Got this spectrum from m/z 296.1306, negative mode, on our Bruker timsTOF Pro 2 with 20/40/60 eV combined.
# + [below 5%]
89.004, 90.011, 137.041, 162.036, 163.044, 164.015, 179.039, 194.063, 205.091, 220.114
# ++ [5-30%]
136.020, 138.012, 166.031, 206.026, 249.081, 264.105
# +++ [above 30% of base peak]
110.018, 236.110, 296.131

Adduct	[M-H]-
Candidate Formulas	C15H20FNO4 (+0.8 ppm), C8H17F2N7O3 (+6.0 ppm), C13H17F2N5O (-7.5 ppm); 26 CHNOPSFCl formulas within 10 ppm
Formula	C15H20FNO4
Fragments	264.105 C14H15FNO3-; 249.081 C13H12FNO3-; 236.110 C13H15FNO2-; 206.026 C10H5FNO3-; 166.031 C8H5FNO2-; 138.012 C7H3FO2-; 136.020 C7H3FNO-; 110.018 C6H3FO-
Smiles	COC(=O)C(CC(C)C)N(C)C(=O)c1ccc(O)c(F)c1
